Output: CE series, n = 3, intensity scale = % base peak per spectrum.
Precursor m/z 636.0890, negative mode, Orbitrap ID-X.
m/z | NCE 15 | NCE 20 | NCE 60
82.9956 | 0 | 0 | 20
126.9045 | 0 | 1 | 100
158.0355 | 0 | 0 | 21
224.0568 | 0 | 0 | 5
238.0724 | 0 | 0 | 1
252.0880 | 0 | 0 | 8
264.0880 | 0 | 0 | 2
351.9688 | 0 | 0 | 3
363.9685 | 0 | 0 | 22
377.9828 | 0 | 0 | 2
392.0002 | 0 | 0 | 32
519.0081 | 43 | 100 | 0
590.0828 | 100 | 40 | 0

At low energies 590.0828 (C23H25IN7O2S-) dominates the spectrum; 126.9045 (I-) does so at high energies.
Selected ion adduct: [M+HCOO]-. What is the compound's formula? C23H26IN7O2S. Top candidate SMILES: Ic1cnc(Nc2cccc(NC(=O)N3CCCC3)c2)nc1NCCCNC(=O)c1cccs1.
